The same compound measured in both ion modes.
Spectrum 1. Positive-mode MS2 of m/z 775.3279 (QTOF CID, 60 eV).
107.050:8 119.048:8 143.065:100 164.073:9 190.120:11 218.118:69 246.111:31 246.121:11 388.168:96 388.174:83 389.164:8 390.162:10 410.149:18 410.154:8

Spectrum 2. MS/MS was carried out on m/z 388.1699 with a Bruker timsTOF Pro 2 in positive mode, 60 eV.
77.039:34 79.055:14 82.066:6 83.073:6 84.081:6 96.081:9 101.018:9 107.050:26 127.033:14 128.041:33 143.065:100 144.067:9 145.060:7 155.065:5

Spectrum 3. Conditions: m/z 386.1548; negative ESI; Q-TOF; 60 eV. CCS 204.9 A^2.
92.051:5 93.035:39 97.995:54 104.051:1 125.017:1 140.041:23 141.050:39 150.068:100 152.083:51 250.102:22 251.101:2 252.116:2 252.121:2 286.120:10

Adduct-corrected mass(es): 387.1603 from 775.3279 as [2M+H]+; 387.1626 from 388.1699 as [M+H]+; 387.1621 from 386.1548 as [M-H]-.
- Elemental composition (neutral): C20H25N3O3S
- Which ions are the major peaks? from the [M-H]- precursor, 250.102 C12H16N3OS-; 141.050 C6H9N2S-; 97.995 C3H2N2S-; 93.035 C6H5O-; 92.051 C6H6N-
- SMILES: CC(C)c1csc(NC(=O)C2CCN(C(=O)COc3ccccc3)CC2)n1
- Putative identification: 1-(2-phenoxyacetyl)-N-[4-(propan-2-yl)-1,3-thiazol-2-yl]piperidine-4-carboxamide
